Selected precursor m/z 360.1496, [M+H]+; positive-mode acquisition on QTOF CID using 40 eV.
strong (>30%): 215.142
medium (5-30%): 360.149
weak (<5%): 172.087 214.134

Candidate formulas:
C12H24F2N3O5P (+0.4 ppm), C17H21N5O2S (+2.0 ppm), C12H19F2N9S (-8.1 ppm); 71 CHNOPSFCl formulas within 10 ppm
Write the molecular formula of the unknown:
C17H21N5O2S
Inferred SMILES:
C1CCCCC1c1nc2cc(NS(=O)(=O)c3cnn(C)c3)ccc2[nH]1
